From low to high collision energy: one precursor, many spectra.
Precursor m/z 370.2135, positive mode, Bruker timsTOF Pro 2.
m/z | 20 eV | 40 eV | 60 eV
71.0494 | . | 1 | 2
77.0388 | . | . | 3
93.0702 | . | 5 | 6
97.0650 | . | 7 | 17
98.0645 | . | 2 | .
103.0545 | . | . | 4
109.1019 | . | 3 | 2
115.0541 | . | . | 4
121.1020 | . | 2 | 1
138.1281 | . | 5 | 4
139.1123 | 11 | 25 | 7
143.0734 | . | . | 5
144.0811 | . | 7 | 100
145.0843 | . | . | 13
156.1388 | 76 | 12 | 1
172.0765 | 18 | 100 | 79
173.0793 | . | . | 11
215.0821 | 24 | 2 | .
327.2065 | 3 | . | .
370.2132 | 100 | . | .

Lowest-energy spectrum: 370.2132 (C21H28N3O3+) on top. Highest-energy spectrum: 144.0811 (C10H10N+) on top.
- Which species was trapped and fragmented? [M+H]+
- Key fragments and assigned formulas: 215.0821 C12H11N2O2+, 172.0765 C11H10NO+, 156.1388 C9H18NO+, 144.0811 C10H10N+, 139.1123 C9H15O+, 97.0650 C6H9O+
- Write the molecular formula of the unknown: C21H27N3O3
- Annotated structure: c1ccc2c(c1)cc(CNC(=O)N1CC(C)(C)C1C1CCCO1)c(=O)n2C
- Compound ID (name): 3,3-dimethyl-N-[(1-methyl-2-oxo-1,2-dihydroquinolin-3-yl)methyl]-2-(oxolan-2-yl)azetidine-1-carboxamide
